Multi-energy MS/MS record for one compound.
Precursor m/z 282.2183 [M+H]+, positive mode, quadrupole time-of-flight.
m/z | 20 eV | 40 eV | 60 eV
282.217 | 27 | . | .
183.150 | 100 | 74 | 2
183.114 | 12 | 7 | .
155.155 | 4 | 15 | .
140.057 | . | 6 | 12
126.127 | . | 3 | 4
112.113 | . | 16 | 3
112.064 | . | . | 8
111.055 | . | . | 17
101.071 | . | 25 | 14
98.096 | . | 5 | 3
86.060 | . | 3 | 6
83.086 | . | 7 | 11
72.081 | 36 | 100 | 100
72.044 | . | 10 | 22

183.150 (C10H19N2O+) dominates at low energy and 72.081 (C4H10N+) at high energy.
Suggest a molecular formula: C15H27N3O2. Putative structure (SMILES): CC(C)C(N)C(=O)N1CCN(CC2CCCC2)C(=O)C1.
